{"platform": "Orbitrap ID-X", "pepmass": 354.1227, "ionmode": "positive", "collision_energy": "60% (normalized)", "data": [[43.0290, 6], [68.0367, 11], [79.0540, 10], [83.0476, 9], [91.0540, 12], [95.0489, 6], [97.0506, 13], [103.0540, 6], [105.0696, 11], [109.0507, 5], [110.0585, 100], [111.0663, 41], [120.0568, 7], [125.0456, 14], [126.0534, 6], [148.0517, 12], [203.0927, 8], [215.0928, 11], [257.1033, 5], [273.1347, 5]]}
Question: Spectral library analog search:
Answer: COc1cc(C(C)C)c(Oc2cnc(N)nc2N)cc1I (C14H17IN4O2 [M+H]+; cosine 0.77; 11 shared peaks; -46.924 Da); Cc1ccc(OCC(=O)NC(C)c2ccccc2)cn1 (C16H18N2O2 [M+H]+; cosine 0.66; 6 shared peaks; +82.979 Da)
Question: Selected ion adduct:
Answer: [M+H]+
Question: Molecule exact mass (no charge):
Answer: 353.1158
Question: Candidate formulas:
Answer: C12H21FN3O6P (+0.6 ppm), C14H19N5O4S (-1.0 ppm), C15H12FN9O (+1.5 ppm), C10H22ClF2N3O6 (-3.1 ppm); 41 CHNOPSFCl formulas within 5 ppm
Question: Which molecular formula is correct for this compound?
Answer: C14H19N5O4S
Question: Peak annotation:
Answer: 215.0928 C11H11N4O+; 203.0927 C10H11N4O+; 125.0456 C4H5N4O+; 111.0663 C4H7N4+; 110.0585 C4H6N4+; 97.0506 C3H5N4+; 91.0540 C7H7+; 83.0476 C3H5N3+
Question: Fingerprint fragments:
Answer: 91.0540 = benzyl/tropylium
Question: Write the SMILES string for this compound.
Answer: COc1cc(C(C)C)c(Oc2cnc(N)nc2N)cc1S(N)(=O)=O
Question: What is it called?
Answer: Gefapixant
